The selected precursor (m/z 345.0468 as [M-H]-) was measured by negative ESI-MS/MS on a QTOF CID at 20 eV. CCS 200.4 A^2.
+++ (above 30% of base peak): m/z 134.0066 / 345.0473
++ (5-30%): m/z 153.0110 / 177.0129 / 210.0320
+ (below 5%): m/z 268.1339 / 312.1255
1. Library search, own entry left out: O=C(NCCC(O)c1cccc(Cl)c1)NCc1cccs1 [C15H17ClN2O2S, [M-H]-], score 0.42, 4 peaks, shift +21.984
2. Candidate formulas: C17H15ClN2O2S (-0.6 ppm), C10H14F4N4OS2 (-1.3 ppm), C12H18ClF3N2S2 (-3.3 ppm), C16H4F2N8 (+4.0 ppm), C11H11FN4O8 (-5.8 ppm); 124 CHNOPSFCl formulas within 10 ppm
3. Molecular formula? C17H15ClN2O2S
4. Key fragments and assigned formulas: 210.0320 C10H9ClNO2-, 153.0110 C8H6ClO-, 134.0066 C7H4NS-
5. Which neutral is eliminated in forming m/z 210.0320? C7H5NS
6. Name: N-[2-(4-chlorophenyl)-3-hydroxypropyl]-2,1-benzothiazole-3-carboxamide
7. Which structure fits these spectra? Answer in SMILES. O=C(NCC(CO)c1ccc(Cl)cc1)c1snc2ccccc12
